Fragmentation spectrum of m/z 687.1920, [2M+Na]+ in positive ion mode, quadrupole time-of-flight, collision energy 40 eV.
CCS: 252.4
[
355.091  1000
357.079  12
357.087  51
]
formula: C14H18F2N2O3S
precursor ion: C28H36F4N4NaO6S2+
